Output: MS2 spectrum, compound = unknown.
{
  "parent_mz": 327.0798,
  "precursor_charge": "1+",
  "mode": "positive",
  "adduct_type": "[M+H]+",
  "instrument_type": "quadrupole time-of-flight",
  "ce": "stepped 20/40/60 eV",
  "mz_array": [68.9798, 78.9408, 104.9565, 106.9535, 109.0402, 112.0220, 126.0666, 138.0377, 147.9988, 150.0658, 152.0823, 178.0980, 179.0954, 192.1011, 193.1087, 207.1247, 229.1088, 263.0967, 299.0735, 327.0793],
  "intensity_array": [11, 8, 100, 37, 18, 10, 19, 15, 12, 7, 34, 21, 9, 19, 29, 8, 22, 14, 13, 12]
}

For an [M+H]+ ion, the uncharged species has mass 327.0798 - 1.0073 = 326.0725 Da.
10 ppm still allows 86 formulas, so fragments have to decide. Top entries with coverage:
C8H16FN6O3PS -0.3 ppm, 85%
C9H16ClFN6O2S -0.8 ppm, 85%
C12H15ClN6OS +2.7 ppm, 91%
C11H15N6O2PS +3.2 ppm, 87%
C12H15ClN6OS was retained as the molecular formula: +2.7 ppm, RDBE 8, best fragment agreement.
Fragment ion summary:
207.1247 C10H15N4O+, loss of C2HClN2S
193.1087 C9H13N4O+, loss of C3H3ClN2S
178.0980 C9H12N3O+, loss of C3H4ClN3S
152.0823 C7H10N3O+, loss of C5H6ClN3S
150.0658 C7H8N3O+, loss of C5H8ClN3S
126.0666 C5H8N3O+, loss of C7H8ClN3S
109.0402 C5H5N2O+, loss of C7H11ClN4S
Rough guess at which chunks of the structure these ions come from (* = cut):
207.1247 *CN1CCN(c2nccc(OC)n2)CC1
193.1087 *N1CCN(c2nccc(OC)n2)CC1
178.0980 *CCN(CC*)c1nccc(OC)n1
126.0666 *N(*)c1nccc(OC)n1
Candidate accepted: COc1ccnc(N2CCN(Cc3nnsc3Cl)CC2)n1, C12H15ClN6OS.
Exact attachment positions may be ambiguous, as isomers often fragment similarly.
